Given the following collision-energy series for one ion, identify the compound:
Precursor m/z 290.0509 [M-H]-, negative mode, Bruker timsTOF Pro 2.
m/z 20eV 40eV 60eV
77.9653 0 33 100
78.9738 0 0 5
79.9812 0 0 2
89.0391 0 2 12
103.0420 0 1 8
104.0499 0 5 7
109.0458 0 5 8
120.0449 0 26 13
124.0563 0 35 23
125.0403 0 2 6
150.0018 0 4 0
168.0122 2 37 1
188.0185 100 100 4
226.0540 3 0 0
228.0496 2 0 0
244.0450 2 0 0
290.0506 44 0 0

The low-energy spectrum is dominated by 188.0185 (C7H7FNO2S-), the high-energy spectrum by 77.9653 (NO2S-).
{"fragments": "188.0185 C7H7FNO2S-; 168.0122 C7H6NO2S-; 89.0391 C7H5-; 77.9653 NO2S-", "formula": "C11H14FNO5S", "smiles": "Cc1cccc(S(=O)(=O)NCC(C)(O)C(=O)O)c1F"}
